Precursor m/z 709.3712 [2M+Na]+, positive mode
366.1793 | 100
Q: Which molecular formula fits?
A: C19H25N3O3
Q: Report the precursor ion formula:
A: C38H50N6NaO6+
Q: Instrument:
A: Bruker timsTOF Pro 2
Q: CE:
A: 40 eV
Q: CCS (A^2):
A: 268.9
